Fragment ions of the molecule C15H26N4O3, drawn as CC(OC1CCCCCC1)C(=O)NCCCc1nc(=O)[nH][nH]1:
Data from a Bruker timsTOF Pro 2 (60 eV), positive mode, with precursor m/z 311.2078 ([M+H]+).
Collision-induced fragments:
- > 30 %: 126.0665 [C5H8N3O+]
- 5–30 %: 98.0351 [C3H4N3O+], 109.0400 [C5H5N2O+]
- ≤ 5 %: 83.0606
CCS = 184.4
